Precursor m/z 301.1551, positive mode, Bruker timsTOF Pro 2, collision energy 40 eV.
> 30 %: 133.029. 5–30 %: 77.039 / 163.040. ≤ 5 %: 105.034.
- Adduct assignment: [M+H]+
- exact_mass_neutral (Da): 300.1474
- Possible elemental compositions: C17H20N2O3 (+1.4 ppm), C12H23F3N2OS (-1.7 ppm), C11H26Cl2N4O (-1.8 ppm), C12H20F4N2O2 (+5.8 ppm), C9H25ClN6OS (-6.9 ppm); 33 CHNOPSFCl formulas within 10 ppm
- Empirical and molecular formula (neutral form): C17H20N2O3
- Hallmark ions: 105.034 = benzoyl; 77.039 = phenyl
- Groups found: amide, tertiary amine, benzene ring, piperazine, alkyne
- Translate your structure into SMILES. C1CN(CCC#C)CCN1C(=O)c1ccc2c(c1)COCO2
